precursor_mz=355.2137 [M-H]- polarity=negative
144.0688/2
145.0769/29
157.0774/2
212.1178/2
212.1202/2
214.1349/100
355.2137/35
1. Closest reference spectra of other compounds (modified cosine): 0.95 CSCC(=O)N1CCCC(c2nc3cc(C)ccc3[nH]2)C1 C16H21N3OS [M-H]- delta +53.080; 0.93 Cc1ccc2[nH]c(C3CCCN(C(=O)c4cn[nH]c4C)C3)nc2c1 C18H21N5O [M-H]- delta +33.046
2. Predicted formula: C20H28N4O2
3. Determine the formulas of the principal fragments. 214.1349 C13H16N3-, 145.0769 C9H9N2-
4. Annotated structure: c1cc2nc(C3CCCN(C(=O)CCCC(=O)NCC)C3)[nH]c2cc1C
5. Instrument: Orbitrap ID-X
6. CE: NCE 20/30/60 merged
